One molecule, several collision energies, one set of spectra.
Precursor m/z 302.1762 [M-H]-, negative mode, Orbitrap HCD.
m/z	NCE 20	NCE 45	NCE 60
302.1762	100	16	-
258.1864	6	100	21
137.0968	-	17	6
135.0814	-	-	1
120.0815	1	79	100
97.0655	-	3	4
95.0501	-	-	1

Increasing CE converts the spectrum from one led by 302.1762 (C18H24NO3-) to one led by 120.0815 (C8H10N-).
{"formula": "C18H25NO3", "smiles": "Cc1ccc(NC(=O)C2CCC(C)(C(=O)O)C2(C)C)cc1C"}
